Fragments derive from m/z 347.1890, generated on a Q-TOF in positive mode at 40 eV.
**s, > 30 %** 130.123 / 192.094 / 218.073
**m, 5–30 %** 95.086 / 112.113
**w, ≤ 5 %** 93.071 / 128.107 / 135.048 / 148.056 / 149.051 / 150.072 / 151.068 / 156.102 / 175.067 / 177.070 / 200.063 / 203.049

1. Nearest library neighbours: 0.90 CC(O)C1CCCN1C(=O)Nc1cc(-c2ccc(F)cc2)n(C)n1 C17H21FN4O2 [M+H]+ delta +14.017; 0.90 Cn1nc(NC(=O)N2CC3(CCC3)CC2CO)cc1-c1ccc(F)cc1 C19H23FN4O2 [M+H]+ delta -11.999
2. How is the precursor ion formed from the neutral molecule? [M+H]+
3. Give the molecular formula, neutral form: C18H23FN4O2
4. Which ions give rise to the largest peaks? 218.073 C11H9FN3O+; 192.094 C10H11FN3+; 130.123 C7H16NO+
5. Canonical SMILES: Cn1nc(NC(=O)N2CC(C)(C)CC2CO)cc1-c1ccc(F)cc1
